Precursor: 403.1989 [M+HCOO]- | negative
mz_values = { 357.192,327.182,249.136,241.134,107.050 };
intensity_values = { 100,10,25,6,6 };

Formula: C19H26N4O3
Fragments: 357.192 C19H25N4O3-, 327.182 C18H23N4O2-, 249.136 C12H17N4O2-
Neutral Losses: CH2O2 (formic acid from the adduct) to 357.192
Groups: amide, alcohol, benzene ring
Smiles: Cn1nc(CC2CCCCC2NC(=O)c2cccc(CO)c2)n(C)c1=O
Instrument: Bruker timsTOF Pro 2
Collision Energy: 40 eV
Ccs: 198.9
